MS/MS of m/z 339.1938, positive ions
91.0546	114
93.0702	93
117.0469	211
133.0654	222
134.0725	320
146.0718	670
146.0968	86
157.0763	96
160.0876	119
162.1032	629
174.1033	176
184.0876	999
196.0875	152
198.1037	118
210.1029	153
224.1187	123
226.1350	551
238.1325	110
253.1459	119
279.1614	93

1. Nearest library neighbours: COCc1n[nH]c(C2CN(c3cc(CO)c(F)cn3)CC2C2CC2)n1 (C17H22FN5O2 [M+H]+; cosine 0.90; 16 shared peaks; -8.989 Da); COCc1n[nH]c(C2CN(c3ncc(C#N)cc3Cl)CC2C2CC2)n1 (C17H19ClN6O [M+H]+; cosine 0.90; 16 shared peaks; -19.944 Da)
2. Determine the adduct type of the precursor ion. [M+H]+
3. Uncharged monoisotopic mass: 338.1855
4. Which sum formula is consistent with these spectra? C18H22N6O
5. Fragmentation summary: 184.0876 C11H10N3+; 162.1032 C9H12N3+; 146.0718 C8H8N3+
6. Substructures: methoxy; nitrile; pyridine; pyrrolidine
7. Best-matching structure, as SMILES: c1(C#N)ccc(C)c(N2CC(c3nc(COC)n[nH]3)C(C3CC3)C2)n1
8. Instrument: Bruker timsTOF Pro 2
9. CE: 40 eV
10. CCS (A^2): 178.5
